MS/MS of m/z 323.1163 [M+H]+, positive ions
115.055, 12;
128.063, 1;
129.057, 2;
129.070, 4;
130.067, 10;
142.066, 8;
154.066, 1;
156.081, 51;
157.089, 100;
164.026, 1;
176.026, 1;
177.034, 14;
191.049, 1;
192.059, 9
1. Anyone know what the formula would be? C16H19ClN2O3
2. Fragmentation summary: 157.089 C11H11N+; 156.081 C11H10N+; 115.055 C9H7+
3. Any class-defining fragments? 130.067 = indolylmethyl (quinolinium)
4. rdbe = 8
5. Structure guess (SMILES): Cn1cc(CCNC(=O)C2(O)CCOC2)c2ccc(Cl)cc21
6. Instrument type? Bruker timsTOF Pro 2
7. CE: 60 eV
8. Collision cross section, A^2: 168.8
